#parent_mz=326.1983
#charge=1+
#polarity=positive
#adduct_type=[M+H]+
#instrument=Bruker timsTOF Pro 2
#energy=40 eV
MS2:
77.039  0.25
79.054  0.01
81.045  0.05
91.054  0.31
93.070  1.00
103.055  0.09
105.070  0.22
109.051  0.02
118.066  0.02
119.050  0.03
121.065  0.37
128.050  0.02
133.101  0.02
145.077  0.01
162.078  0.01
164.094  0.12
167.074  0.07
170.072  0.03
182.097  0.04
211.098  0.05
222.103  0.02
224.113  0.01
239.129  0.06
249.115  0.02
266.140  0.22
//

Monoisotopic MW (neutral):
325.1903
Which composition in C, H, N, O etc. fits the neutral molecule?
C18H23N5O
Indicative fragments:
91.054 = benzyl/tropylium; 77.039 = phenyl
Top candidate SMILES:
Cc1nc2ncnn2c(NCc2ccccc2COC(C)C)c1C
